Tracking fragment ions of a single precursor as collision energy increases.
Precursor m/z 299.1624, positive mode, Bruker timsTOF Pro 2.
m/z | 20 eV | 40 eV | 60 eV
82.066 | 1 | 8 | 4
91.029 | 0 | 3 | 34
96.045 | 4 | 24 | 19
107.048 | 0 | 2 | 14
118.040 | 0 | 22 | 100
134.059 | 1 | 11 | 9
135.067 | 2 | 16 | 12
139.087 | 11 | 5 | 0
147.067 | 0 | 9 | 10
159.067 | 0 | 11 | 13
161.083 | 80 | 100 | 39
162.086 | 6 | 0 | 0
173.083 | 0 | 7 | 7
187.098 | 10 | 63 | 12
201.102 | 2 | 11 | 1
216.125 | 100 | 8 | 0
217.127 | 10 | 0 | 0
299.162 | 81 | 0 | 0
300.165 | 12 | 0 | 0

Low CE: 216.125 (C11H14N5+) most intense. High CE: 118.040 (C6H4N3+) most intense.
{"adduct": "[M+H]+", "fragments": "216.125 C11H14N5+, 187.098 C10H11N4+, 161.083 C8H9N4+, 159.067 C8H7N4+, 147.067 C7H7N4+, 139.087 C7H11N2O+, 135.067 C6H7N4+, 134.059 C8H8NO+", "formula": "C15H18N6O", "smiles": "Cc1cc(CN2CCN(c3ccc(C#N)c(N)n3)CC2)on1"}
